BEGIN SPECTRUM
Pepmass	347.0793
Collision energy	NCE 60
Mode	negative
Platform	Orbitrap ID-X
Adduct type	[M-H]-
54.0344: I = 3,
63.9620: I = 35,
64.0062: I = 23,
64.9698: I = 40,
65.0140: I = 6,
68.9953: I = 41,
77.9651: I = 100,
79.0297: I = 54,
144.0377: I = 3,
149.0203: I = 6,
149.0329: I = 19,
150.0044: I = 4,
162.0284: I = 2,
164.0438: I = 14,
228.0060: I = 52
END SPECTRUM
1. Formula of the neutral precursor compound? C13H15F3N4O2S
2. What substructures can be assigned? sulfonamide, pyridine, pyrazole, trifluoromethyl
3. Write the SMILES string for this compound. Cn1nc(C(F)(F)F)cc1S(=O)(=O)NCCCc1ccccn1
